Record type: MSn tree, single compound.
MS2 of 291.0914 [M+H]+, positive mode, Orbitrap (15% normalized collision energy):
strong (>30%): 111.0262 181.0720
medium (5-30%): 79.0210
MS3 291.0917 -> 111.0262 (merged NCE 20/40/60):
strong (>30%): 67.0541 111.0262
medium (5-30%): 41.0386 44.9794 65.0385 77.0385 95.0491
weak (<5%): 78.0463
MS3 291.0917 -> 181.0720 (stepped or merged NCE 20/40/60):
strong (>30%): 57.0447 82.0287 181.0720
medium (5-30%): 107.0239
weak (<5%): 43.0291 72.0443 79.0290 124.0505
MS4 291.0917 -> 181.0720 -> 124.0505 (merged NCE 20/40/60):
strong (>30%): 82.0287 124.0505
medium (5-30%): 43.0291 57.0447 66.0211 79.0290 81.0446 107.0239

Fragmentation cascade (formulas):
C13H15N4O2S+ -(C7H8N4O2)-> C6H7S+
C13H15N4O2S+ -(C6H6S)-> C7H9N4O2+ -(C2H3NO)-> C5H6N3O+
{"formula": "C13H14N4O2S", "smiles": "CC(Nc1c(C#N)c(=O)n(C)c(=O)n1C)c1ccsc1", "name": "1,3-dimethyl-2,4-dioxo-6-{[1-(thiophen-3-yl)ethyl]amino}-1,2,3,4-tetrahydropyrimidine-5-carbonitrile"}
